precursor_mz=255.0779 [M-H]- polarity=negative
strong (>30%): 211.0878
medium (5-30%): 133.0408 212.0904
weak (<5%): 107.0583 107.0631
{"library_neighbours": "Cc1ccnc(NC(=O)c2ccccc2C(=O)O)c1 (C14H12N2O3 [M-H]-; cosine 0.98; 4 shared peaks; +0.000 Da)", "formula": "C14H12N2O3", "precursor_ion": "C14H11N2O3-", "fragments": "211.0878 C13H11N2O-, 133.0408 C7H5N2O-", "smiles": "Cc1cccc(NC(=O)c2ccccc2C(=O)O)n1", "instrument": "Bruker timsTOF Pro 2", "collision_energy": "20 eV"}
